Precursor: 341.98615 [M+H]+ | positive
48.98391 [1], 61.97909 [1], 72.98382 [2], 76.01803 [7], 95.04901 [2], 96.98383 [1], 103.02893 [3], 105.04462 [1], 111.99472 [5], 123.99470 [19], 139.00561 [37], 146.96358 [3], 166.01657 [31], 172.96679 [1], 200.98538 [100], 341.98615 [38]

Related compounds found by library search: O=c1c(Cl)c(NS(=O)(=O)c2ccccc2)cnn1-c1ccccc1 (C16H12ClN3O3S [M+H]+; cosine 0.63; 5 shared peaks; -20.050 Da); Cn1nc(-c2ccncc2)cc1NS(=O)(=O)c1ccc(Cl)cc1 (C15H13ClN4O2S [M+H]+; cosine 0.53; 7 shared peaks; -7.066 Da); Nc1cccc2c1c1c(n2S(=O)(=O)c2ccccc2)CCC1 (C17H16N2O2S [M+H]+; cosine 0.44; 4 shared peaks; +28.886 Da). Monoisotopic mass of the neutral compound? 340.9793. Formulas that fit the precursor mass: C11H2ClF6N3O (-0.5 ppm), C12H9ClN3O3PS (-0.6 ppm), C13H9Cl2N3O2S (-1.1 ppm), C9H7ClF2N3O5P (+2.6 ppm), C21H5Cl2N (-3.0 ppm); 45 CHNOPSFCl formulas within 5 ppm. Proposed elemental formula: C13H9Cl2N3O2S. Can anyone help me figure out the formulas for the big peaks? 166.01657 C7H5ClN3+. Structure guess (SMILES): O=S(=O)(Nc1nc2cc(Cl)c(Cl)cc2[nH]1)c1ccccc1. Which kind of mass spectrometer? Orbitrap ID-X, MSn scans merged into one pseudo-MS2. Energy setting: stepped or merged NCE 20/30/40/60.
